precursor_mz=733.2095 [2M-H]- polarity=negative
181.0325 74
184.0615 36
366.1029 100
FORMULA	C17H21NO6S
FRAGMENTS	366.1029 C17H20NO6S-, 184.0615 C8H10NO4-, 181.0325 C9H9O2S-
SMILES	O=C(O)C1COCCN1C(=O)CCS(=O)(=O)c1ccc2c(c1)CCC2
INSTRUMENT	Bruker timsTOF Pro 2
COLLISION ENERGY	20/40/60 eV combined
CCS	248.7
